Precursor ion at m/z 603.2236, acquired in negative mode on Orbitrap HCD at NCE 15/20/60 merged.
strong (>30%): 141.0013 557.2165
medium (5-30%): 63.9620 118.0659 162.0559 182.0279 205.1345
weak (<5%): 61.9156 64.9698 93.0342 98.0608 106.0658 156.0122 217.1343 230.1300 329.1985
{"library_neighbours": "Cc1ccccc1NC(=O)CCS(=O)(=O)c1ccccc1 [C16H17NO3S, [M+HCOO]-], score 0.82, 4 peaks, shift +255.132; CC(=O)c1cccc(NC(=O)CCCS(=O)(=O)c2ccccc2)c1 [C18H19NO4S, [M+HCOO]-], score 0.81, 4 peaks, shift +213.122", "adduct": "[M+HCOO]-", "formula": "C26H34N6O6S", "fragments": "557.2165 C26H33N6O6S-; 182.0279 C8H8NO2S-; 141.0013 C6H5O2S-", "neutral_losses": "CH2O2 (formic acid from the adduct) to 557.2165", "smiles": "NC(N)=NCCCCC(=O)Nc1ccc(CC(NC(=O)C2CCCN2S(=O)(=O)c2ccccc2)C(=O)O)cc1"}
